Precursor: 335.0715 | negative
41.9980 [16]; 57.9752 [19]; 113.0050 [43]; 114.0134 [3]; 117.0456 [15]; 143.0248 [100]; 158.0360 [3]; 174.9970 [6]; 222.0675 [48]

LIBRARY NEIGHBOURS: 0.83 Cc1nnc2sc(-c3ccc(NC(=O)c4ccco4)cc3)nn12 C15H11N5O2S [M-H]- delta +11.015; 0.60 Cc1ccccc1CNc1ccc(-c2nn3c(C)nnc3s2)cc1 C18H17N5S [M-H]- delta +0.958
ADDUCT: [M-H]-
FORMULA: C16H12N6OS
FRAGMENTS: 41.9980 CNO-
GROUPS: amide; benzene ring; pyridine
SMILES: Cc1nnc2sc(-c3cccc(NC(=O)c4cccnc4)c3)nn12
INSTRUMENT: Orbitrap ID-X
COLLISION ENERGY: NCE 60%
